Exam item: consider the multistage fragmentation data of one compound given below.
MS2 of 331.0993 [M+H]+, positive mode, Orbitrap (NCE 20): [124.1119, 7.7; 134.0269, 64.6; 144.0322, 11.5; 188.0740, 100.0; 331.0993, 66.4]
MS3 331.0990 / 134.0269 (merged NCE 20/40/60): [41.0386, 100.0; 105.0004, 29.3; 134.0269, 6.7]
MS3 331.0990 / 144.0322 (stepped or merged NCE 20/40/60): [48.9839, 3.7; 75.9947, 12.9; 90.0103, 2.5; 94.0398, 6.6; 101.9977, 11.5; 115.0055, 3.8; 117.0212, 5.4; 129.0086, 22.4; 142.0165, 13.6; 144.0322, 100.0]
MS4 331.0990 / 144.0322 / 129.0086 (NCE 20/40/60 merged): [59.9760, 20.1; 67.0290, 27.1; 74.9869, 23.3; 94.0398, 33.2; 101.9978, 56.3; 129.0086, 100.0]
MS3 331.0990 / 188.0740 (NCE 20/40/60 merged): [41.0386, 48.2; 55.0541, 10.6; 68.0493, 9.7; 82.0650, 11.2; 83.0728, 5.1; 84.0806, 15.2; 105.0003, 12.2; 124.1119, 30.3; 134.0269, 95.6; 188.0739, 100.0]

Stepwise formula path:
C13H20ClN4O2S+, minus C9H12ClN3 gives C4H8NO2S+
C13H20ClN4O2S+, minus C8H13NO2S gives C5H7ClN3+, minus CH3 gives C4H4ClN3+
C13H20ClN4O2S+, minus C5H6ClN3 gives C8H14NO2S+
{"formula": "C13H19ClN4O2S", "smiles": "CN(c1ncc(Cl)cn1)C1CCN(S(=O)(=O)C2CC2)CC1", "name": "5-chloro-N-[1-(cyclopropanesulfonyl)piperidin-4-yl]-N-methylpyrimidin-2-amine"}
